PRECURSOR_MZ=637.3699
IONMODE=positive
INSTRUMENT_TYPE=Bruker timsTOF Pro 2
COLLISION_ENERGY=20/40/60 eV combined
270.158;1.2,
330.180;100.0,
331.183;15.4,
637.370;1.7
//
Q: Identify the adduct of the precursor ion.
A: [2M+Na]+
Q: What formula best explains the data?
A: C16H25N3O3
Q: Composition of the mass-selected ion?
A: C32H50N6NaO6+
Q: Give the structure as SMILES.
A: COC(=O)C(NC(=O)c1nc(C)n2c1CCCC2)C(C)(C)C
